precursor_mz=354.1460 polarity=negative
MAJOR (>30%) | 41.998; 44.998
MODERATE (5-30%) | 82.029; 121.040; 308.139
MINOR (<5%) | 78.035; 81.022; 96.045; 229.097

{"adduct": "[M+HCOO]-", "neutral_mass": "309.1477", "formula": "C18H19N3O2", "fragments": "308.139 C18H18N3O2-; 82.029 C4H4NO-; 41.998 CNO-", "smiles": "c1cccc(CN2CC(CNC(=O)c3cccnc3)CC2=O)c1", "instrument": "Orbitrap ID-X", "collision_energy": "NCE 60%"}
